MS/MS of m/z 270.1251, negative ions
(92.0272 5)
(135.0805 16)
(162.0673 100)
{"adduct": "[M-H]-", "formula": "C15H17N3O2", "smiles": "Cc1c(C2CC2)n[nH]c1NC(=O)c1ccc(OC)cc1", "name": "N-(3-cyclopropyl-4-methyl-1H-pyrazol-5-yl)-4-methoxybenzamide", "instrument": "Bruker timsTOF Pro 2", "collision_energy": "40 eV", "ccs": "170.2"}
